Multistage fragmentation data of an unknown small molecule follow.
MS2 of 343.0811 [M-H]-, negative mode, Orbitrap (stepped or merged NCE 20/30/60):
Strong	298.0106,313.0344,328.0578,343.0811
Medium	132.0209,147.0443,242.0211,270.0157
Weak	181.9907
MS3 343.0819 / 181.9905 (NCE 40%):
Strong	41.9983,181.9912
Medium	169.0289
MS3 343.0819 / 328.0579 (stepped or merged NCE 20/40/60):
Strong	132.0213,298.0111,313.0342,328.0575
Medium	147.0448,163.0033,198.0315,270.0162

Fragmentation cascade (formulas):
C18H15O7-, minus CH3 gives C17H12O7-
Which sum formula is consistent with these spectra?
C18H16O7
NP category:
Shikimates and Phenylpropanoids / Flavonoids / Flavones
What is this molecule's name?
Eupatilin
Annotation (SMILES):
COc1ccc(-c2cc(=O)c3c(O)c(OC)c(O)cc3o2)cc1OC
